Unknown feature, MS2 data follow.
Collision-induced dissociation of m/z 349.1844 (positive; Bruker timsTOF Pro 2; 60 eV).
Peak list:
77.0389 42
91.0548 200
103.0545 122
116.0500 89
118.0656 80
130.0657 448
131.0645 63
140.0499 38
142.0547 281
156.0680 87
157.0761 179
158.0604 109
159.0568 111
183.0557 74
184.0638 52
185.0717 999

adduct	[M+H]+
neutral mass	348.1762
precursor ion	C18H23F2N4O+
fragments	185.0717 C11H9N2O+, 184.0638 C11H8N2O+, 183.0557 C11H7N2O+, 159.0568 C9H7N2O+, 157.0761 C10H9N2+, 156.0680 C10H8N2+, 142.0547 C6H7FN2O+, 77.0389 C6H5+
diagnostic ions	77.0389 = phenyl
formula	C18H22F2N4O
rdbe	9
groups	amide, tertiary amine, benzene ring, piperidine, pyrazole
smiles	Cc1ccccc1-n1cc(C(=O)NC2CCN(CC(F)F)CC2)cn1
